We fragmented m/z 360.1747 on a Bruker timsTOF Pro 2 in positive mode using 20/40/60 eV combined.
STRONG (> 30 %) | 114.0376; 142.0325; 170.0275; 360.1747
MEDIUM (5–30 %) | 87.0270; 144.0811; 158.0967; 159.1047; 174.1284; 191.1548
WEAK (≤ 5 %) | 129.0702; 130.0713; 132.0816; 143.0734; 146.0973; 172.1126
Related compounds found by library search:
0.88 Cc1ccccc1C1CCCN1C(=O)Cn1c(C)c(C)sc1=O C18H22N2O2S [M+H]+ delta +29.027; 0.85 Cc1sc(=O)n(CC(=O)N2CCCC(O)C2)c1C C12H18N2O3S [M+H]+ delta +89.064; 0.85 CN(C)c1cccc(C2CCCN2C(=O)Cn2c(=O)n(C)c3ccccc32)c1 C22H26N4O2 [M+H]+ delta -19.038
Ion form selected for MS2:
[M+H]+
How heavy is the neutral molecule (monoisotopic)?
359.1667
Which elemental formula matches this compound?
C19H25N3O2S
Fragmentation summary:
170.0275 C7H8NO2S+, 142.0325 C6H8NOS+, 114.0376 C5H8NS+
In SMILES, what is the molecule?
Cc1sc(=O)n(CC(=O)N2CCCC2c2cccc(N(C)C)c2)c1C
Proposed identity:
3-(2-{2-[3-(dimethylamino)phenyl]pyrrolidin-1-yl}-2-oxoethyl)-4,5-dimethyl-2,3-dihydro-1,3-thiazol-2-one
